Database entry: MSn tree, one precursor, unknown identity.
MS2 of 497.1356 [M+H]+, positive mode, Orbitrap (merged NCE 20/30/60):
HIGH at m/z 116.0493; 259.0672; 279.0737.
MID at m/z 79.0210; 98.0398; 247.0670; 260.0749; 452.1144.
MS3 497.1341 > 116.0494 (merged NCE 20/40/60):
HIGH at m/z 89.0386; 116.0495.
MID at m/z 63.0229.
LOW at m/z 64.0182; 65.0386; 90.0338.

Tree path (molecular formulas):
C24H17F4N6O2+ -(C16H11F4N5O2)-> C8H6N+
Question: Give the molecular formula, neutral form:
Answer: C24H16F4N6O2
Question: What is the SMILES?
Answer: Cc1c(NC(=O)c2cc(C(N)=O)nc3cc(F)ccc23)c(C(F)(F)F)nn1Cc1ccc(C#N)cc1
